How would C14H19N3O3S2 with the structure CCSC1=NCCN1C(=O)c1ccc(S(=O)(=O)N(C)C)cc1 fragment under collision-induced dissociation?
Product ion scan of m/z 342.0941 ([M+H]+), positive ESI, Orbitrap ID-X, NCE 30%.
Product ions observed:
	148.076|22%
	212.038|100%
	255.080|45%
	342.094|4%
